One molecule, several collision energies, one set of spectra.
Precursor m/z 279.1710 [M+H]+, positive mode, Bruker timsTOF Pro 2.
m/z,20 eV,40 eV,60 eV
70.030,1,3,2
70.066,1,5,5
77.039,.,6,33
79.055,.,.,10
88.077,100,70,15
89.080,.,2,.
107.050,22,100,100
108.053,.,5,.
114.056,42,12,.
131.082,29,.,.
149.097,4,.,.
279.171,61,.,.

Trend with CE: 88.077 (C4H10NO+) dominant early, 107.050 (C7H7O+) dominant late.
Formula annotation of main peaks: 131.082 C5H11N2O2+; 114.056 C5H8NO2+; 107.050 C7H7O+; 88.077 C4H10NO+; 77.039 C6H5+. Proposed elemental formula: C15H22N2O3. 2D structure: CC(CCc1ccc(O)cc1)NC(=O)N1CCOCC1.
